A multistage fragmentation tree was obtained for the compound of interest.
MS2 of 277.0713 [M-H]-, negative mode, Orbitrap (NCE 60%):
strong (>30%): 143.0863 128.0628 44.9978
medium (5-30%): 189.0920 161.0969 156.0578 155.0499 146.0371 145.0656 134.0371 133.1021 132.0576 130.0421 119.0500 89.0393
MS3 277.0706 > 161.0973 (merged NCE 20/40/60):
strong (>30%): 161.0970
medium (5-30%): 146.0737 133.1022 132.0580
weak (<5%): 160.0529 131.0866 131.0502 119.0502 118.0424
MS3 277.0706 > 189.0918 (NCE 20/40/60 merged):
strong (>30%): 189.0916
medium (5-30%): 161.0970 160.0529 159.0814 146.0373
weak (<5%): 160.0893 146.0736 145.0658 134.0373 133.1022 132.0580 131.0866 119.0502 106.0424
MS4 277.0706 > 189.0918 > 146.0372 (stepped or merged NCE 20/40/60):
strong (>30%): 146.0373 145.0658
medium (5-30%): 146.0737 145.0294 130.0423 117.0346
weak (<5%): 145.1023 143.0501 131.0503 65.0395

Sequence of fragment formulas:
C14H13O6- -(C3O5)-> C11H13O-
C14H13O6- -(C2O4)-> C12H13O2- -(C3H7)-> C9H6O2-
1. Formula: C14H14O6
2. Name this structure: beta-Dihydroplumericinic acid
3. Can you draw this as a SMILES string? CCC1C(=O)OC23C=CC4C(C(=O)O)=COC(OC12)C43
4. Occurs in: Himatanthus phagedaenicus
